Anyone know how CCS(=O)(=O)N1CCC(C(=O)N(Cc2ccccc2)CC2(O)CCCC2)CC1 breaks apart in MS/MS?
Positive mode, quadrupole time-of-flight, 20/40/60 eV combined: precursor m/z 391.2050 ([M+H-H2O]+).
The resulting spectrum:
strong (>30%): 91.0546 391.2055
medium (5-30%): 176.0746 188.1437 84.0811 122.0274 81.0705 311.1427 204.0695 171.1169 82.0655
weak (<5%): 219.0798 79.0545 174.0589 129.0703 299.1431 65.0390 112.1125 221.0947 96.0812
CCS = 195.3
